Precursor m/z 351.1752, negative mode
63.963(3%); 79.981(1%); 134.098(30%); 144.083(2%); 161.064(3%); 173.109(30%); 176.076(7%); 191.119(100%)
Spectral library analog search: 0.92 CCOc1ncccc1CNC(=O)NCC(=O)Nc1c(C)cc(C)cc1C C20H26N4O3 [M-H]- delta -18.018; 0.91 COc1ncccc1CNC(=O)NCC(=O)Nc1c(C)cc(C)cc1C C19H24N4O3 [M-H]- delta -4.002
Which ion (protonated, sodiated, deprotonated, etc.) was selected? [M-H]-
Which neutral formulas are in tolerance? C18H28N2O3S (+1.2 ppm), C10H24N8O6 (+1.7 ppm), C15H26F2N2O5 (+4.3 ppm), C14H28N2O8 (-5.9 ppm), C13H26F2N6OS (-9.1 ppm); 45 CHNOPSFCl formulas within 10 ppm
So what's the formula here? C18H28N2O3S
Formula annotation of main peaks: 191.119 C11H15N2O-, 176.076 C7H14NO2S-, 173.109 C11H13N2-, 134.098 C9H12N-, 63.963 O2S-
Deduced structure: Cc1cc(C)c(NC(=O)CNS(=O)(=O)CC2CCCCC2)c(C)c1
Instrument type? Bruker timsTOF Pro 2
CE: 40 eV
CCS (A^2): 193.1
